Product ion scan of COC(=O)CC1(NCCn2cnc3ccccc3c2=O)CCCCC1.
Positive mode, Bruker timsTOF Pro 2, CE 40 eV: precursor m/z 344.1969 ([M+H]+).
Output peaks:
mz,intensity,formula
173.0715,100,C10H9N2O+
95.0864,16,C7H11+
129.0456,8,C8H5N2+
81.0709,7,C6H9+
147.0559,4,C8H7N2O+
130.0317,4,
Collision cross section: 182.5
